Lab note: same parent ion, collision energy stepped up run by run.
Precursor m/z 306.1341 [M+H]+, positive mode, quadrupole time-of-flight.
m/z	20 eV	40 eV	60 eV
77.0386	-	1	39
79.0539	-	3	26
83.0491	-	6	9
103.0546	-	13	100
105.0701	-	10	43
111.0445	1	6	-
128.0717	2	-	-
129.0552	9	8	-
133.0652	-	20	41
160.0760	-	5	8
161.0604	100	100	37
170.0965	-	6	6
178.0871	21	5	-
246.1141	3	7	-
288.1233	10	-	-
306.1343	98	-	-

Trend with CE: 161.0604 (C10H9O2+) dominant early, 103.0546 (C8H7+) dominant late.
fragments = 178.0871 C10H12NO2+; 161.0604 C10H9O2+; 133.0652 C9H9O+; 105.0701 C8H9+; 103.0546 C8H7+; 79.0539 C6H7+; 77.0386 C6H5+
formula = C16H19NO5
smiles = O=C(O)CC1(NC(=O)c2ccc3c(c2)CCOC3)CCOC1
